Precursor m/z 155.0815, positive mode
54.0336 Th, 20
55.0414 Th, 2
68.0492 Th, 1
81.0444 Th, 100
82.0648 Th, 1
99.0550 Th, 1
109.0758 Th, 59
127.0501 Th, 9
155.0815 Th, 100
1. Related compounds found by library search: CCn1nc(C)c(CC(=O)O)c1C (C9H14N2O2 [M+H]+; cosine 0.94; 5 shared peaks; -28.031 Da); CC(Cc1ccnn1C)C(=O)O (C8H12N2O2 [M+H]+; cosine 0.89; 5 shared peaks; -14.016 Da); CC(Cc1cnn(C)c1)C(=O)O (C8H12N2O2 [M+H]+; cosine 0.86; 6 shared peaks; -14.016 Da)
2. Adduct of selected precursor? [M+H]+
3. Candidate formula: C7H10N2O2
4. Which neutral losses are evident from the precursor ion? C2H4 (ethylene) to 127.0501; CH2O2 (formic acid (or H2O + CO)) to 109.0758
5. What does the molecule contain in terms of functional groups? carboxylic acid; pyrazole
6. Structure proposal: CCn1cc(CC(=O)O)cn1
7. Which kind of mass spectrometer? Orbitrap ID-X
8. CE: merged NCE 20/30/45/60
